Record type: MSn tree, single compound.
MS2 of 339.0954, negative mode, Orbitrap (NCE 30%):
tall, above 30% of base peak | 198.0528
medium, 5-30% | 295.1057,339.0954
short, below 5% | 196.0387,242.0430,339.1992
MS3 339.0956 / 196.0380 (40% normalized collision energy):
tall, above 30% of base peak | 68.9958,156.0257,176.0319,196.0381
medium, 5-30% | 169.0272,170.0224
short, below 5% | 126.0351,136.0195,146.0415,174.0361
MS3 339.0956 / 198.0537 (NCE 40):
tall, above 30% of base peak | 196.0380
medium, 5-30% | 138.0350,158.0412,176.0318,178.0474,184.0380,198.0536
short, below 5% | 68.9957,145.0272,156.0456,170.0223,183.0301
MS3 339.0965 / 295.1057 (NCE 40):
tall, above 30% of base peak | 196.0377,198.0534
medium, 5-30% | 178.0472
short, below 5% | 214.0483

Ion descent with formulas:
C16H14F3N2O3-, minus C6H9NO3 gives C10H5F3N-
C16H14F3N2O3-, minus C6H7NO3 gives C10H7F3N-
C16H14F3N2O3-, minus CO2 gives C15H14F3N2O-
Question: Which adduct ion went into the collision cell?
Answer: [M-H]-
Question: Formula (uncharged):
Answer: C16H15F3N2O3
Question: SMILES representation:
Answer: Cn1c(C(=O)N2CCC(C(=O)O)C2)cc2cc(C(F)(F)F)ccc21
